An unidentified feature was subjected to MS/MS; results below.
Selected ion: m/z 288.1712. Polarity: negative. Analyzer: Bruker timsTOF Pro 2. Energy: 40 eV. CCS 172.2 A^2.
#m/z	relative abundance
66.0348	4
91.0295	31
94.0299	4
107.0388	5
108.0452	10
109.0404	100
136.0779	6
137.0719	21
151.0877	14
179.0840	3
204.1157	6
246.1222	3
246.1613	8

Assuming [M-H]-, subtracting the adduct gives 288.1712 + 1.0073 = 289.1785 Da for the neutral.
Within 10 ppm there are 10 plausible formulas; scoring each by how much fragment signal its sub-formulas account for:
C11H24ClN7 +1.1 ppm, 84%
C16H23N3O2 -1.9 ppm, 92%
C9H20FN9O +3.4 ppm, 89%
C9H23N9S -4.3 ppm, 29%
C13H24FN3O3 -5.9 ppm, 84%
best_formula=C16H23N3O2 ppm_error=-1.9 rdbe=7
Proposed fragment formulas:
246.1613 C14H20N3O-, loss of C2H2O
151.0877 C8H11N2O-, loss of C8H11NO
137.0719 C7H9N2O-, loss of C9H13NO
136.0779 C8H10NO-, loss of C8H12N2O
109.0404 C5H5N2O-, loss of C11H17NO
108.0452 C6H6NO-, loss of C10H16N2O
91.0295 C5H3N2-, loss of C11H19NO2
Structure: CC(C)n1cccc1C(=O)NC12CCCCC1NC(=O)C2 (C16H23N3O2).
